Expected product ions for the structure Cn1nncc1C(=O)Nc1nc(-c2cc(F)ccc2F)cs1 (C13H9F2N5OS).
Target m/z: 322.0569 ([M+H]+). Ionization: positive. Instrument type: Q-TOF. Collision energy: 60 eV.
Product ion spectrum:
69.0097 4
84.0567 21
107.0296 10
127.0360 100
139.0016 5
140.0310 4
147.0362 9
151.0021 10
156.9926 7
159.0355 4
163.9973 17
168.0265 16
168.9927 3
170.0003 34
171.0073 19
177.0049 6
184.0034 11
191.0081 52
211.9983 14
239.0094 36
